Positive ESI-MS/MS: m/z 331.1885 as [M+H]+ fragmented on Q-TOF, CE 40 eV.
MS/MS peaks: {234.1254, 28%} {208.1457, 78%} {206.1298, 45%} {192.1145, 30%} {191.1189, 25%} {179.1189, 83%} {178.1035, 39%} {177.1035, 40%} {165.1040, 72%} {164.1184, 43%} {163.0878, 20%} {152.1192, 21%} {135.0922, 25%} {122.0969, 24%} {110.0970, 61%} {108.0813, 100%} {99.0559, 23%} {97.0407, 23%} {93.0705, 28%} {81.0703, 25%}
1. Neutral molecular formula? C16H22N6O2
2. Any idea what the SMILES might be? c1nnn(CC)c1C(=O)N1CC2CCCC2(c2nnc(CC)o2)C1
